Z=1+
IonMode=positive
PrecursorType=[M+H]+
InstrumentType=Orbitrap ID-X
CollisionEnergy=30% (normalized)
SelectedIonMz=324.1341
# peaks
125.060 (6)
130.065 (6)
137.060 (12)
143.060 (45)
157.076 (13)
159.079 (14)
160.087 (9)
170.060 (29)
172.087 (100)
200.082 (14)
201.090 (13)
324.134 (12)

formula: C18H17N3O3
rdbe: 12
smiles: COc1ccccc1OCC(=O)NN=Cc1c[nH]c2ccccc12
